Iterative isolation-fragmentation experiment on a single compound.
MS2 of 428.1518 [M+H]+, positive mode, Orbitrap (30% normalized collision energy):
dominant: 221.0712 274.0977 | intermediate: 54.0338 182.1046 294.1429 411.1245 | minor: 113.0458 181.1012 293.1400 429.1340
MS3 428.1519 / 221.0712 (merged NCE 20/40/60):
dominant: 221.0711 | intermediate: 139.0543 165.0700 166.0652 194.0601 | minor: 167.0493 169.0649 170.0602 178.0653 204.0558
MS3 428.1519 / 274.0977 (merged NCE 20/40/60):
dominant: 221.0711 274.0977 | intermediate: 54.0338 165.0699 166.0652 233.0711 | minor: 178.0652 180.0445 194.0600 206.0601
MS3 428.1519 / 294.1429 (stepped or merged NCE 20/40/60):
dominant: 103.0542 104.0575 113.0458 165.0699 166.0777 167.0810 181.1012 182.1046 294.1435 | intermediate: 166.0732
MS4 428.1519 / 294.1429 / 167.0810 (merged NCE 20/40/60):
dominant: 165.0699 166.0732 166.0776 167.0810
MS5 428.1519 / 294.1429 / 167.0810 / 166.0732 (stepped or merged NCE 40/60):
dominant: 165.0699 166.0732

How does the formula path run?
C24H19FN5O2+, minus C10H10FN3O gives C14H9N2O+
C24H19FN5O2+, minus C7H7FN2O gives C17H12N3O+
{"formula": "C24H18FN5O2", "smiles": "N#CCCn1cc(C(=O)Nc2ccc(F)c(C(N)=O)c2)c(-c2cccc3ccccc23)n1"}
